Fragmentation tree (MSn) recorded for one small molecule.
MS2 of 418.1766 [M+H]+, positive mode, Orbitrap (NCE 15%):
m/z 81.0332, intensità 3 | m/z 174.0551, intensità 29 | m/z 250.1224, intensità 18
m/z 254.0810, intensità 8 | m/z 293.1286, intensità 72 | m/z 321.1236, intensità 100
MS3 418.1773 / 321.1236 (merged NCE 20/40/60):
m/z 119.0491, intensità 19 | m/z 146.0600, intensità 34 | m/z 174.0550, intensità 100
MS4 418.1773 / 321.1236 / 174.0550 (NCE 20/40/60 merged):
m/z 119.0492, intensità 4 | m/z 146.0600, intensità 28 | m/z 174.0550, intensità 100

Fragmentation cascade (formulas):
C24H24N3O4+, minus C5H7NO gives C19H17N2O3+, minus C9H9NO gives C10H8NO2+
{"formula": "C24H23N3O4", "smiles": "COc1ccc2cc(C(=O)NC(Cc3ccccc3)C(=O)NCc3ccco3)[nH]c2c1"}
